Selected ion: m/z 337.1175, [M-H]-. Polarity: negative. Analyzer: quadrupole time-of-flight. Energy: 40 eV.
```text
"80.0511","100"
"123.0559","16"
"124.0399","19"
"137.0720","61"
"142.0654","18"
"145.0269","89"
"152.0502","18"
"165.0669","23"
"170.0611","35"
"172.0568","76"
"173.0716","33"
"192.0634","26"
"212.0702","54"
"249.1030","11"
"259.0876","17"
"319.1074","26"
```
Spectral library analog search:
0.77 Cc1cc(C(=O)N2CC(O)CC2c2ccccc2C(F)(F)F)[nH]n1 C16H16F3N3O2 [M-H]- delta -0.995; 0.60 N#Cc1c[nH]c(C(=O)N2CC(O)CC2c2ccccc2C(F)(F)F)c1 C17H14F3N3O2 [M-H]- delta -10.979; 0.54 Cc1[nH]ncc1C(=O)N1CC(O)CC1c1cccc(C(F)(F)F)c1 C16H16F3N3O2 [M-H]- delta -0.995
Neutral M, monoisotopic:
338.1242
Which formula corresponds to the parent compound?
C17H17F3N2O2
What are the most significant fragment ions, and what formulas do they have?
319.1074 C17H14F3N2O-, 212.0702 C11H9F3N-, 192.0634 C11H8F2N-, 173.0716 C10H9N2O-, 170.0611 C11H8NO-, 145.0269 C7H4F3-, 137.0720 C7H9N2O-, 80.0511 C5H6N-
Proposed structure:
O=C(c1[nH]ccc1C)N1CC(O)CC1c1ccccc1C(F)(F)F
Compound:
1-(3-methyl-1H-pyrrole-2-carbonyl)-5-[2-(trifluoromethyl)phenyl]pyrrolidin-3-ol
